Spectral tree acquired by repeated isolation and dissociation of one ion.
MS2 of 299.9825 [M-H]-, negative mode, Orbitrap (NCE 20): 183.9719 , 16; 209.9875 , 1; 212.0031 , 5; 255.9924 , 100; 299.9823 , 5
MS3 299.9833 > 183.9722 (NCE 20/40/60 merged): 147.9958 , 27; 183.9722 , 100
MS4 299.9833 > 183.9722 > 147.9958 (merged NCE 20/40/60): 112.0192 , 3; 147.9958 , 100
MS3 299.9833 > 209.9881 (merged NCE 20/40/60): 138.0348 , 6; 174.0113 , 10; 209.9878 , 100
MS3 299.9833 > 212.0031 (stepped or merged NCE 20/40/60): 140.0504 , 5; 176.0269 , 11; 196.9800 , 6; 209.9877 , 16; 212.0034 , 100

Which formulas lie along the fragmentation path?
C12H8Cl2NO4- -(C4H4O4)-> C8H4Cl2N- -(ClH)-> C8H3ClN-
C12H8Cl2NO4- -(C2H2O4)-> C10H6Cl2N-
C12H8Cl2NO4- -(C2O4)-> C10H8Cl2N-
1. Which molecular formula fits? C12H9Cl2NO4
2. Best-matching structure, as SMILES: O=C(O)CCc1c(C(=O)O)[nH]c2cc(Cl)cc(Cl)c12
